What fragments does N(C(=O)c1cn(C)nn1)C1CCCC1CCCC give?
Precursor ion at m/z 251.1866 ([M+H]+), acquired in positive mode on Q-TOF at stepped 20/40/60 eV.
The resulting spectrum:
<ions>
  <Peak peak_mz="82.030" rel_int="549" label="C4H4NO+"/>
  <Peak peak_mz="83.087" rel_int="185" label="C6H11+"/>
  <Peak peak_mz="99.056" rel_int="308"/>
  <Peak peak_mz="110.036" rel_int="302" label="C4H4N3O+"/>
  <Peak peak_mz="127.062" rel_int="999" label="C4H7N4O+"/>
  <Peak peak_mz="152.144" rel_int="103" label="C10H18N+"/>
  <Peak peak_mz="164.145" rel_int="218"/>
  <Peak peak_mz="195.187" rel_int="252"/>
</ions>
CCS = 164.4
